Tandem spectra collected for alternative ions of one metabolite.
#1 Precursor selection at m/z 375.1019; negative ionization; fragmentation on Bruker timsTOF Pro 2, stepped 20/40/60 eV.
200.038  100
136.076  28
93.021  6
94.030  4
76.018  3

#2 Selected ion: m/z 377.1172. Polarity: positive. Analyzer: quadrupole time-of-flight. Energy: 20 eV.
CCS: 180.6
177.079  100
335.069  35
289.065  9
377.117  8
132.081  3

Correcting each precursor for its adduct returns 376.1092 from 375.1019 as [M-H]-; 376.1099 from 377.1172 as [M+H]+.
1. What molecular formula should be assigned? C18H20N2O5S
2. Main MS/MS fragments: from the [M+H]+ precursor, 335.069 C15H15N2O5S+, 289.065 C14H13N2O3S+, 177.079 C10H11NO2+
3. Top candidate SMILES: CC(C)Oc1ccc(S(=O)(=O)N2CCC(C(=O)O)c3ccccc32)cn1
